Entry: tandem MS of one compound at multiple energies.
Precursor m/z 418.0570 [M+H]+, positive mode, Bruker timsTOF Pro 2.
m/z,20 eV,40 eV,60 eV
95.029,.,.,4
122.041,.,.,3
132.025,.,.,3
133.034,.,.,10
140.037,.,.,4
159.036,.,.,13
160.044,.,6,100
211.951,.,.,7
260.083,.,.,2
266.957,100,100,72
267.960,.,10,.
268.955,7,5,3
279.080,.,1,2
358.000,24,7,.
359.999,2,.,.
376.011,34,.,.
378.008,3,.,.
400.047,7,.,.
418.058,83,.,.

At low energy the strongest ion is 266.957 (C10H5BrFN2O+), but at high energy 160.044 (C9H5FN2+) outgrows it.
{"fragments": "376.011 C16H12BrFN3O2+; 358.000 C16H10BrFN3O+; 266.957 C10H5BrFN2O+; 160.044 C9H5FN2+; 159.036 C9H4FN2+", "formula": "C19H17BrFN3O2", "smiles": "c1ccc(-n2cc(Br)c(C(=O)Nc3ccccc3OCCC)n2)c(F)c1"}
